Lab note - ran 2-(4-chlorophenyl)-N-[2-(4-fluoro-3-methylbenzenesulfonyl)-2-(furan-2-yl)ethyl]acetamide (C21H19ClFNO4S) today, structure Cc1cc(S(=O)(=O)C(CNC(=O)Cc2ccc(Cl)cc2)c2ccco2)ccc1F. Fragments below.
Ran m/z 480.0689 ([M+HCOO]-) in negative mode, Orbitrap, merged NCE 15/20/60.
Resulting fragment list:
peak_mz: 41.998; rel: 37; annotation: CNO-
peak_mz: 44.998; rel: 13
peak_mz: 109.045; rel: 11; annotation: C7H6F-
peak_mz: 125.016; rel: 8
peak_mz: 168.021; rel: 100
peak_mz: 173.007; rel: 62
peak_mz: 253.033; rel: 32
peak_mz: 434.062; rel: 7; annotation: C21H18ClFNO4S-
